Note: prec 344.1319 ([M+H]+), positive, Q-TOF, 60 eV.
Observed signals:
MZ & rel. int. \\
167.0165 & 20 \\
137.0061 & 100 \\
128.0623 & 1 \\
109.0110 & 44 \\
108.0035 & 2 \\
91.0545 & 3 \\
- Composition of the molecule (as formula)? C19H21NO3S
- So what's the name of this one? (3-phenyl-1-{4H,6H,7H-thieno[3,2-c]pyran-2-carbonyl}pyrrolidin-3-yl)methanol
- What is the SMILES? O=C(c1cc2c(s1)CCOC2)N1CCC(CO)(c2ccccc2)C1
